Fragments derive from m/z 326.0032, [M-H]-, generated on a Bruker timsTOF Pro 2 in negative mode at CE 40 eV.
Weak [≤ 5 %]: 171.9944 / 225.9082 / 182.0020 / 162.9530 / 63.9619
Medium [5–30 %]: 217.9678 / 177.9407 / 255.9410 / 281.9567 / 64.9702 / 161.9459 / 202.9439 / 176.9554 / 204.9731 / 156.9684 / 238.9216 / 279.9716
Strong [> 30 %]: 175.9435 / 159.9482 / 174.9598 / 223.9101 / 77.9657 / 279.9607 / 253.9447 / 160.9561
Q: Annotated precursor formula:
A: C11H14Cl2NO4S-
Q: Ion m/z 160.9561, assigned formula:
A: C6H3Cl2O-
Q: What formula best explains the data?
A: C11H15Cl2NO4S
Q: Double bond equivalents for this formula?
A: 4
Q: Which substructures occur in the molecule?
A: alcohol; methoxy; sulfonamide; benzene ring; aryl chloride
Q: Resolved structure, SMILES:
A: c1cc(Cl)c(Cl)c(OC)c1S(=O)(=O)NC(CC)CO
Q: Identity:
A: 3,4-dichloro-N-(1-hydroxybutan-2-yl)-2-methoxybenzene-1-sulfonamide
